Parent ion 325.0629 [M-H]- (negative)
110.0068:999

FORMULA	C15H13F3N2OS
RDBE	9
SMILES	O=C(CCSc1ccccn1)Nc1ccccc1C(F)(F)F
INSTRUMENT	Bruker timsTOF Pro 2
COLLISION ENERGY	40 eV
CCS	167.9
